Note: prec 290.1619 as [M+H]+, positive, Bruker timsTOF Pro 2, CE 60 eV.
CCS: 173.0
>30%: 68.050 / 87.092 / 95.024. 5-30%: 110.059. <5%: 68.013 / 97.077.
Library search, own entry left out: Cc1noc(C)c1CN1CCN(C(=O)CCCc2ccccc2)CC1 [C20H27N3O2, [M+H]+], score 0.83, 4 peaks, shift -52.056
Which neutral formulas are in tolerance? C9H22F3N5S (-0.6 ppm), C14H19N5O2 (+2.6 ppm), C13H24ClN3O2 (-3.7 ppm), C11H23ClF3N3 (+4.7 ppm), C8H21F2N5O4 (-5.3 ppm); 13 CHNOPSFCl formulas within 10 ppm
What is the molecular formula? C14H19N5O2
Formula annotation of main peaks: 110.059 C6H8NO+, 97.077 C5H9N2+, 95.024 C4H3N2O+, 87.092 C4H11N2+, 68.050 C4H6N+, 68.013 C3H2NO+
Loss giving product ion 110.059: C8H12N4O
Which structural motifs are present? amide, tertiary amine, piperazine, pyrazole
Identify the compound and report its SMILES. c1(C(=O)N2CCN(Cc3c(C)noc3C)CC2)cn[nH]c1
